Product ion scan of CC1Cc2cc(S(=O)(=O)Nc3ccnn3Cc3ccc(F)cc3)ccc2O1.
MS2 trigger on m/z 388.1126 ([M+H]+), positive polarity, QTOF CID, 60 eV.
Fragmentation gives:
moz: [83.029, 109.045, 133.065]
abundance: [11, 100, 3]
label: [null, "C7H6F+", "C9H9O+"]
Ion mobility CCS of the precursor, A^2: 192.9
